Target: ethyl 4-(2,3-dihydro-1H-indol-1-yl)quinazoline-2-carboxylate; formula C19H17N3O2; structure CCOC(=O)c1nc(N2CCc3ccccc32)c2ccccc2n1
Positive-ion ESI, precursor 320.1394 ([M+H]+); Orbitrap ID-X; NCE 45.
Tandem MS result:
91.0539:2
118.0647:100
231.0916:5
245.0947:9
246.1025:55
248.1181:51
264.1131:58
320.1395:4
